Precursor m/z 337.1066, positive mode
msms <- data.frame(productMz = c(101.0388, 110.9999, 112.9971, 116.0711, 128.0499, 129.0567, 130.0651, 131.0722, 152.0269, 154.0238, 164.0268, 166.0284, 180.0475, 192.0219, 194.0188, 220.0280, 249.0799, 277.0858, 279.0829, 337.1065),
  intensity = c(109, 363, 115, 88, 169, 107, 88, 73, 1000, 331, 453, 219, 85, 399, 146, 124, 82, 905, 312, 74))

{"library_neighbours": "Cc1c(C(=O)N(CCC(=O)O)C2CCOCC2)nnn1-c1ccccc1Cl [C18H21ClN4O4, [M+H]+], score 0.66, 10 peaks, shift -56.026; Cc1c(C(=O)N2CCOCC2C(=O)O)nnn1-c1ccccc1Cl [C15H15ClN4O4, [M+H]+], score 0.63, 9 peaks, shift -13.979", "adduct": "[M+H]+", "candidate_formulas": "C15H17ClN4O3 (+1.2 ppm), C9H18ClN8O2P (+4.3 ppm), C7H22Cl2N8OS (-6.3 ppm), C16H20N2O2S2 (+8.0 ppm); 93 CHNOPSFCl formulas within 10 ppm", "formula": "C15H17ClN4O3", "precursor_ion": "C15H18ClN4O3+", "smiles": "COC(=O)C(C)(C)NC(=O)c1nnn(-c2cccc(Cl)c2)c1C", "instrument": "Bruker timsTOF Pro 2", "collision_energy": "stepped 20/40/60 eV", "ccs": "181.6"}
